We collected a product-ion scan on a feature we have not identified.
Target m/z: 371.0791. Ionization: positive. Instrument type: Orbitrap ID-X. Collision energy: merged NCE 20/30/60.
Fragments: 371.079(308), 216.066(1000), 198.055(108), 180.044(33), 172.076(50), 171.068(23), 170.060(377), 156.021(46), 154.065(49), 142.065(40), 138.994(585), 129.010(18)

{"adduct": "[M+H]+", "neutral_mass": "370.0720", "fragments": "216.066 C12H10NO3+, 198.055 C12H8NO2+, 172.076 C11H10NO+, 170.060 C11H8NO+, 156.021 C7H7ClNO+, 154.065 C11H8N+, 142.065 C10H8N+, 138.994 C7H4ClO+", "formula": "C19H15ClN2O4", "smiles": "O=C(NC(Cc1cc(=O)[nH]c2ccccc12)C(=O)O)c1ccccc1Cl"}
